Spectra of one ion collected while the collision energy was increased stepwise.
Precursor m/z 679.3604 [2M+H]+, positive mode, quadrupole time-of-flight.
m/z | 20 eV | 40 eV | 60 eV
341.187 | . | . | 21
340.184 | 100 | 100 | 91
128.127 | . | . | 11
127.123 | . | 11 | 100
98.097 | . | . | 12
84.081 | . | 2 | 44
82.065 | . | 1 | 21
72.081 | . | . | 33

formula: C17H23F2N3O2
smiles: Cc1ccc(OC(F)F)c(CNC(=O)N2CCN3CCC2CC3)c1
